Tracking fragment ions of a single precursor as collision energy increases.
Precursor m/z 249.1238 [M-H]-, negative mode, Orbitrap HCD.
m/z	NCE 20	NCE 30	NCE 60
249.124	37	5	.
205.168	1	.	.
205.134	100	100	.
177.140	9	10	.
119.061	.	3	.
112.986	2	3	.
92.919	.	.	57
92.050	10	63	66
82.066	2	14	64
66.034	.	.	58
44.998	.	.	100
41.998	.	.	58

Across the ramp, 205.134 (C12H17N2O-) is the base peak at the low end and 44.998 (CHO2-) at the high end.
- Main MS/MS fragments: 205.134 C12H17N2O-, 92.050 C6H6N-, 82.066 C5H8N-, 66.034 C4H4N-, 44.998 CHO2-, 41.998 CNO-
- What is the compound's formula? C13H18N2O3
- In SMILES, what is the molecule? Cc1cccnc1C(=O)NC(CC(C)C)C(=O)O
